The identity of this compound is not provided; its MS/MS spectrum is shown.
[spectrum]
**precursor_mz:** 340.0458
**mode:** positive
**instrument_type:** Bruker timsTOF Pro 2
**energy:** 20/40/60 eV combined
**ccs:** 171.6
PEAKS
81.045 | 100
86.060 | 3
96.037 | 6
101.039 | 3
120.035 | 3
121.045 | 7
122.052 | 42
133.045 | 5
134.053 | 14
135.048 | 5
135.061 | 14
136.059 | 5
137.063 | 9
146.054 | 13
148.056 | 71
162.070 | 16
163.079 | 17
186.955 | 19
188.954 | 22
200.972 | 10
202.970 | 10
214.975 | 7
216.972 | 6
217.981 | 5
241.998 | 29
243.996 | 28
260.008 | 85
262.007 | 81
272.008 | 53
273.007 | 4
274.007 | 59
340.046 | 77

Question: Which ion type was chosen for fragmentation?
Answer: [M+H]+
Question: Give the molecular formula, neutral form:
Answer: C14H15BrFN3O
Question: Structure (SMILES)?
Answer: [nH]1ccnc1CN1CCOC(c2ccc(F)c(Br)c2)C1
